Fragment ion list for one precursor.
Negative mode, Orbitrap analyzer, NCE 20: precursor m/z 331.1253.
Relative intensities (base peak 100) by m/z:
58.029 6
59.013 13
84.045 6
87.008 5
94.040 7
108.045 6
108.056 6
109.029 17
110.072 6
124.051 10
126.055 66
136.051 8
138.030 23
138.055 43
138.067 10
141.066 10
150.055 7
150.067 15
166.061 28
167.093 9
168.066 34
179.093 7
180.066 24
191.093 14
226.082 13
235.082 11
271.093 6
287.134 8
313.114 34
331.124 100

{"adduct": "[M-H]-", "formula": "C12H20N4O7", "class": "Carboxylic acids and derivatives / Carboxylic acid derivatives", "groups": "carboxylic acid, amide, alcohol, guanidine", "smiles": "CC(=O)NC1C(N=C(N)N)C=C(C(=O)O)OC1C(O)C(O)CO", "name": "Zanamivir"}
